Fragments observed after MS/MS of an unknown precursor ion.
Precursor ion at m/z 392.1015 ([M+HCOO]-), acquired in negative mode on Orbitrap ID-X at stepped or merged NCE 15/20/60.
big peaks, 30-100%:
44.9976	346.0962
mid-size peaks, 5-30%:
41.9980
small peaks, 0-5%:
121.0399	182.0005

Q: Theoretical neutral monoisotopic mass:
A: 347.1037
Q: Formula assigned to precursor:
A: C18H19ClN3O5-
Q: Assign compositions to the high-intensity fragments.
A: 346.0962 C17H17ClN3O3-; 182.0005 C8H5ClNO2-; 41.9980 CNO-
Q: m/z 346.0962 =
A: C17H17ClN3O3-
Q: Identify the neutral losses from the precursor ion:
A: CH2O2 (formic acid from the adduct) to 346.0962
Q: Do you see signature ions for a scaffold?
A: 41.9980 = cyanate
Q: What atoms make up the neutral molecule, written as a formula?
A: C17H18ClN3O3
Q: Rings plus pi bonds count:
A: 10
Q: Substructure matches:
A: amide, benzene ring, pyridine, aryl chloride
Q: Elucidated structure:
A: c1(C(=O)NCCNC(=O)c2ccccn2)ccc(OCC)c(Cl)c1
Q: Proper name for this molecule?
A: N-{2-[(3-chloro-4-ethoxybenzoyl)amino]ethyl}-2-pyridinecarboxamide
